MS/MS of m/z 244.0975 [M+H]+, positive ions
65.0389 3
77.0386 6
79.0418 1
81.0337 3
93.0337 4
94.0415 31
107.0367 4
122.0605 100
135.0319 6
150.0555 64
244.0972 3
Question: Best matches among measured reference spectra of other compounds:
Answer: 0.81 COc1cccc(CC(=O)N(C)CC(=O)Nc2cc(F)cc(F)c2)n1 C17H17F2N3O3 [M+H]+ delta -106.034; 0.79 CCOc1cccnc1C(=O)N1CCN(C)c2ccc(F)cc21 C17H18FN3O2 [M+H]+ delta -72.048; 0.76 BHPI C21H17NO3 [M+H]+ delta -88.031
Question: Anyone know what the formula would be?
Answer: C14H13NO3
Question: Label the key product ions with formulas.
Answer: 150.0555 C8H8NO2+, 135.0319 C7H5NO2+, 122.0605 C7H8NO+, 94.0415 C6H6O+, 77.0386 C6H5+
Question: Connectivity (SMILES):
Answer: CN(C(=O)Oc1ccccc1)c1ccc(O)cc1
Question: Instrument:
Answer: Bruker timsTOF Pro 2
Question: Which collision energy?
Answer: stepped 20/40/60 eV
Question: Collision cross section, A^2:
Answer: 154.0
